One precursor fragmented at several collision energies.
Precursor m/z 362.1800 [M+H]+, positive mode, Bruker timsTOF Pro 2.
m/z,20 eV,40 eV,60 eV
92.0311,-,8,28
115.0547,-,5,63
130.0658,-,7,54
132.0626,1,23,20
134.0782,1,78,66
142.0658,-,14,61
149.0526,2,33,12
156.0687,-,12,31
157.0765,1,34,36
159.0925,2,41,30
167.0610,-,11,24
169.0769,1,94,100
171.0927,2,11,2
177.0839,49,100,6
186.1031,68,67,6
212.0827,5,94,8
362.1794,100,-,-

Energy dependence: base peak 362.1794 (C18H22F2N5O+) at low CE -> 169.0769 (C8H10FN2O+) at high CE.
Fragments	212.0827 C12H10N3O+; 186.1031 C11H12N3+; 177.0839 C7H11F2N2O+; 171.0927 C8H12FN2O+; 169.0769 C8H10FN2O+; 167.0610 C8H8FN2O+; 159.0925 C7H12FN2O+; 157.0765 C10H9N2+
Formula	C18H21F2N5O
Smiles	O=C(NC1CCN(CC(F)F)C1)N1Cc2cnn(-c3ccccc3)c2C1
Name	N-[1-(2,2-difluoroethyl)pyrrolidin-3-yl]-1-phenyl-1H,4H,5H,6H-pyrrolo[3,4-c]pyrazole-5-carboxamide
